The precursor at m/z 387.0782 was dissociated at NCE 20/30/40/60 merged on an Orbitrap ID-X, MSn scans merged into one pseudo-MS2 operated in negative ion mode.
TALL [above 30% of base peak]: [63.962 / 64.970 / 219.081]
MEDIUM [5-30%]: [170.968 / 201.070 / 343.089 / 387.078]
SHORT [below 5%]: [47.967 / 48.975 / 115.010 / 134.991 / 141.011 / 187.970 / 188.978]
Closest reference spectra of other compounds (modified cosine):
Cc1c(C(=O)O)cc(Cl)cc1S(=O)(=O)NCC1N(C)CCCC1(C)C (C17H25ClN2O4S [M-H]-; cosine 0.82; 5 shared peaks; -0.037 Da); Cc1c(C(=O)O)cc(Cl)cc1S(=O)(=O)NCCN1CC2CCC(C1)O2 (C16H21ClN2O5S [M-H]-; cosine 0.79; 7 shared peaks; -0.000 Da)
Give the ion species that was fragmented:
[M-H]-
Monoisotopic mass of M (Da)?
388.0860
Which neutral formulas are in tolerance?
C16H21ClN2O5S (-1.3 ppm), C10H20ClF3N2O8 (-1.4 ppm), C15H18F2N4O2S2 (+4.0 ppm); 90 CHNOPSFCl formulas within 5 ppm
What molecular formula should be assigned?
C16H21ClN2O5S
Determine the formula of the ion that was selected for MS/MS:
C16H20ClN2O5S-
Please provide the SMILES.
Cc1c(Cl)cc(C(=O)O)cc1S(=O)(=O)NCC1(N2CCOCC2)CC1
